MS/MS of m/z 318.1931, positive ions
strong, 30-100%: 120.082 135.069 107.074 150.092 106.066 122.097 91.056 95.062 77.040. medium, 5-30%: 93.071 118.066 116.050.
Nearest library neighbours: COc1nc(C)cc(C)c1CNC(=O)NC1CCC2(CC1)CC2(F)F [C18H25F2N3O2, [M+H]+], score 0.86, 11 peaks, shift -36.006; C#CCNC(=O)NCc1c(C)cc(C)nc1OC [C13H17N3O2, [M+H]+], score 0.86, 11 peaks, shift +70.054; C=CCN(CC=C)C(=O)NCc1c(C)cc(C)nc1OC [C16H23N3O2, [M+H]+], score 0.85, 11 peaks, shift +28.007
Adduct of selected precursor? [M+H]+
Neutral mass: 317.1852
Formulas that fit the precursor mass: C16H23N5O2 (+2.0 ppm), C14H28N3O3P (-3.2 ppm), C13H27ClF3N3 (+4.0 ppm), C11H23F4N5O (+6.1 ppm), C14H22F3N5 (+9.8 ppm); 15 CHNOPSFCl formulas within 10 ppm
Anyone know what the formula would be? C16H23N5O2
Annotate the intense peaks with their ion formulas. 135.069 C6H7N4+; 120.082 C8H10N+; 107.074 C7H9N+
Tentative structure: COc1nc(C)cc(C)c1CNC(=O)N(C)Cc1cnn(C)c1
Which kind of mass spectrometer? Bruker timsTOF Pro 2
Collision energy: 60 eV
Collision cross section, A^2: 171.2
